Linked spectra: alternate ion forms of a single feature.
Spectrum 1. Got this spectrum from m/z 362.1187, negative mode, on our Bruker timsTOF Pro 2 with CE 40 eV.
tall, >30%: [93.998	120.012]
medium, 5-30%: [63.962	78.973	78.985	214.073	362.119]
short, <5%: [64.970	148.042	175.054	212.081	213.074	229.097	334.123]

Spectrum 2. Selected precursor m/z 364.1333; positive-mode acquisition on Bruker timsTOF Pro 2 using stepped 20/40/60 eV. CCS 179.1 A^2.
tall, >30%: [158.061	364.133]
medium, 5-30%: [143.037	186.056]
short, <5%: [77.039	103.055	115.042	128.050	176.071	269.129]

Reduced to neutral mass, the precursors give 363.1260 from 362.1187 as [M-H]-, 363.1260 from 364.1333 as [M+H]+.
Elemental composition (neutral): C17H21N3O4S
Exercise: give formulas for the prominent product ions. from the [M+H]+ precursor, 186.056 C11H8NO2+, 158.061 C10H8NO+
Can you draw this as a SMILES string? COc1ccc2nc(C(=O)N3CCC(NS(C)(=O)=O)CC3)ccc2c1
